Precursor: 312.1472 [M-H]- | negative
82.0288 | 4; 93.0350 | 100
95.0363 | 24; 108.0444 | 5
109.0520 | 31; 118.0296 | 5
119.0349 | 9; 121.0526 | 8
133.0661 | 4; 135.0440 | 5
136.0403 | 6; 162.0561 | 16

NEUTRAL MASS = 313.1539
FORMULA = C16H19N5O2
RDBE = 10
SMILES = C=CCOc1ccccc1C(=O)N1CCN(c2nc[nH]n2)CC1
INSTRUMENT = Bruker timsTOF Pro 2
COLLISION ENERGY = 60 eV
CCS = 179.6
